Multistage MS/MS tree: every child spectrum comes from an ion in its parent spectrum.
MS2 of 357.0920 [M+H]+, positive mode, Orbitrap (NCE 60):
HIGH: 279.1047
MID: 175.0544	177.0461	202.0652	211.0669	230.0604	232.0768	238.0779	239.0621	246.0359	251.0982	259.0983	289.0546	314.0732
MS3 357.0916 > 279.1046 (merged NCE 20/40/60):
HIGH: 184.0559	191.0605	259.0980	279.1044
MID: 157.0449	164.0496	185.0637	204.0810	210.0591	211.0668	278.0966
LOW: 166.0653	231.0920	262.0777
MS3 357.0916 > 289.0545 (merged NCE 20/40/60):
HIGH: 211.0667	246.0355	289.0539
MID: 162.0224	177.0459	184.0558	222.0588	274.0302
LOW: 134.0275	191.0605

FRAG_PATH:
C18H15ClFN4O+ -(C2H3ClO)-> C16H12FN4+
C18H15ClFN4O+ -(C3H4N2)-> C15H11ClFN2O+
formula	C18H14ClFN4O
smiles	COc1cc2c(cc1F)C(c1ccccc1Cl)=NC1=C(C)NNC1=N2
